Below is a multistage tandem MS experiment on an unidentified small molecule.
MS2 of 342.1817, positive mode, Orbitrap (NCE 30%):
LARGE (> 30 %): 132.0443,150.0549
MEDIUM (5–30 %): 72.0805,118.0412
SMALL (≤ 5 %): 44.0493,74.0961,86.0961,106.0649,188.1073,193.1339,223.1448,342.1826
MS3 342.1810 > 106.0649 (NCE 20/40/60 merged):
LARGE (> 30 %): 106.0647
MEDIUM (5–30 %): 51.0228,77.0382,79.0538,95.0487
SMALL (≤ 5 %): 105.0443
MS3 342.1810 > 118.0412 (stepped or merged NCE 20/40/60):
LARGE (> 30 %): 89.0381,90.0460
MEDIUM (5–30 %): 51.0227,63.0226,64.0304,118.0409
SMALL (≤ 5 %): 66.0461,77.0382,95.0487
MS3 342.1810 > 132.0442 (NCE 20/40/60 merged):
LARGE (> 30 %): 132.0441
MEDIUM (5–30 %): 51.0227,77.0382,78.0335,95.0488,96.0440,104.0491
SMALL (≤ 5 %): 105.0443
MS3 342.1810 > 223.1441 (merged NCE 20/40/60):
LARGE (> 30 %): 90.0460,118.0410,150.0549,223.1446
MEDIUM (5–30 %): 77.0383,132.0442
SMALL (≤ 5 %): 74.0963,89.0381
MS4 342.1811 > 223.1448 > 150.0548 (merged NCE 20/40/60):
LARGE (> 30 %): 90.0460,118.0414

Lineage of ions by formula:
C19H24N3O3+ -(C12H16N2O3)-> C7H8N+
C19H24N3O3+ -(C11H18N3O2)-> C8H6O+
C19H24N3O3+ -(C11H18N2O2)-> C8H6NO+
C19H24N3O3+ -(C7H5NO)-> C12H19N2O2+ -(C4H11N)-> C8H8NO2+
Question: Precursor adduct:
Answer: [M+H]+
Question: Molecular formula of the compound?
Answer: C19H23N3O3
Question: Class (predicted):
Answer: Benzenoids > Benzene and substituted derivatives > N-phenylureas
Question: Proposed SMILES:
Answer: CCCCN(Cc1ccc(C(=O)NO)cc1)C(=O)Nc1ccccc1
Question: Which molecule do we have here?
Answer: Nexturastat A
